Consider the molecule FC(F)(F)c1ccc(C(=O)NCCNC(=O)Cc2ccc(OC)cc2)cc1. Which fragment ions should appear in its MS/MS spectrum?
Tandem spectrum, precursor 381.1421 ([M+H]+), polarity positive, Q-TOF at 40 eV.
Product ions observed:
M/Z	norm. int.	assignment
77.0384	3	C6H5+
121.0651	78	C8H9O+
173.0216	27	C8H4F3O+
191.1183	7	C11H15N2O+
192.1020	7	C11H14NO2+
215.0790	3	C10H10F3N2+
216.0636	100	C10H9F3NO+
